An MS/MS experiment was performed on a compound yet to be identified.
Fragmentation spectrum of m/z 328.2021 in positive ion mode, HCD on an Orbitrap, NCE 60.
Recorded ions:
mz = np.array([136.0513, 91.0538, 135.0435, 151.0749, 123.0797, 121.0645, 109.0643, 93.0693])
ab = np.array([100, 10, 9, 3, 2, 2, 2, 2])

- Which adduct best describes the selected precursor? [M+H]+
- What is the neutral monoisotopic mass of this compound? 327.1947
- Assign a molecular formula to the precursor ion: C19H26N3O2+
- Which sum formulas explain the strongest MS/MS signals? 151.0749 C9H11O2+, 135.0435 C8H7O2+, 91.0538 C7H7+
- Identify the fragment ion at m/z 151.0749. C9H11O2+
- Interpret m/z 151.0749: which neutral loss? C10H15N3
- Which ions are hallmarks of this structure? 91.0538 = benzyl/tropylium
- Which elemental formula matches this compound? C19H25N3O2
- RDBE: 9
- Which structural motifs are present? methoxy; tertiary amine; benzene ring; pyridine; piperazine
- Annotated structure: N1(Cc2cccc(OC)c2OC)CCN(Cc2cccnc2)CC1
- Which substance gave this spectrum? 1-(2,3-dimethoxybenzyl)-4-(pyridin-3-ylmethyl)piperazine
